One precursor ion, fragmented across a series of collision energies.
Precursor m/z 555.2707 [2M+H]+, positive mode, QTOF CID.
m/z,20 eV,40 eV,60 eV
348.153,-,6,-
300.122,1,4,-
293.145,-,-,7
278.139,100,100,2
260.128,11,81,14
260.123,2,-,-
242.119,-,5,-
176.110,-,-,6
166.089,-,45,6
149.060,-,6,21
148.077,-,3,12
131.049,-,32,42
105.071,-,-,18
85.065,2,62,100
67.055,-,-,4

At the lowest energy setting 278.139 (C15H20NO4+) is the base peak; at the highest, 85.065 (C5H9O+) is.
Assign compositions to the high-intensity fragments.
278.139 C15H20NO4+; 260.128 C15H18NO3+; 166.089 C9H12NO2+; 149.060 C9H9O2+; 148.077 C9H10NO+; 131.049 C9H7O+; 105.071 C8H9+; 85.065 C5H9O+
Which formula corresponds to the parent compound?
C15H19NO4
Annotation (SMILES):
CC1CCC(C(=O)NCCc2ccc(C(=O)O)cc2)O1
